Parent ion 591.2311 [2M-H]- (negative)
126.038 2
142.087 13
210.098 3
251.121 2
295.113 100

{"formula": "C14H20N2O3S", "fragments": "142.087 C7H12NO2-", "smiles": "Cc1nc(CCC(=O)N2CCC(CC(=O)O)CC2)cs1", "instrument": "Bruker timsTOF Pro 2", "collision_energy": "20/40/60 eV combined", "ccs": "240.5"}
